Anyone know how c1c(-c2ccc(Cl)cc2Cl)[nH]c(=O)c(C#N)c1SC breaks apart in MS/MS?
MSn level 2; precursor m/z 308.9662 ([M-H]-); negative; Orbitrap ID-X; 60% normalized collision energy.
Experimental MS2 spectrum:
41.9980; 12 / 46.9955; 5 / 81.9750; 3 / 229.9699; 7 / 249.9694; 4 / 264.9386; 4 / 265.9465; 100 / 293.9416; 10
